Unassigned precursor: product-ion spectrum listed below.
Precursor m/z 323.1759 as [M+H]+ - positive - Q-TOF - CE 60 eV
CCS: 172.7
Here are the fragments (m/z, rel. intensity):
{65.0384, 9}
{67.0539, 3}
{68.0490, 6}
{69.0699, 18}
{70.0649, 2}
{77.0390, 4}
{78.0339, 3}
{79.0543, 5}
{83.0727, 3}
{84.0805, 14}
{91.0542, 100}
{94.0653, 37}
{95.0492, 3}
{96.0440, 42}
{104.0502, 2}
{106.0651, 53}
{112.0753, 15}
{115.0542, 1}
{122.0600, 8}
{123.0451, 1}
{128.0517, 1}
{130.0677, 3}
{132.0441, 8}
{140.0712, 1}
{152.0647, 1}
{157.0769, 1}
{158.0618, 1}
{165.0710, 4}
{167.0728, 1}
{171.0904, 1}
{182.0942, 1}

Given [M+H]+, one obtains M = 323.1759 - 1.0073 = 322.1686 Da.
Note: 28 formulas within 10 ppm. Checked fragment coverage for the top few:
C13H22N8S -0.6 ppm, 99%
C20H22N2O2 +1.5 ppm, 98%
C17H23FN2O3 -2.0 ppm, 100%
Both C20H22N2O2 and C17H23FN2O3 account for the product ions equally. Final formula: C20H22N2O2 (+1.5 ppm, RDBE 11).
Fragment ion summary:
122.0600 C7H8NO+, loss of C13H15NO
112.0753 C6H10NO+, loss of C14H13NO
106.0651 C7H8N+, loss of C13H15NO2
96.0440 C5H6NO+, loss of C15H17NO
94.0653 C6H8N+, loss of C14H15NO2
91.0542 C7H7+, loss of C13H16N2O2; benzyl/tropylium
84.0805 C5H10N+, loss of C15H13NO2; tetrahydropyridinium (piperidine type)
69.0699 C5H9+, loss of C15H14N2O2
65.0384 C5H5+, loss of C15H18N2O2
Likely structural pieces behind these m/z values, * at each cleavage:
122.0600 *C(=O)Nc1ccccc1*
112.0753 *C1CC(=O)NC(C)C1
106.0651 *Cc1ccccc1N*
96.0440 *C1CC(=O)NC(*)C1
This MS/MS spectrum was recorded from CC1CC(C(=O)Nc2ccccc2Cc2ccccc2)CC(=O)N1, which has the formula C20H22N2O2.
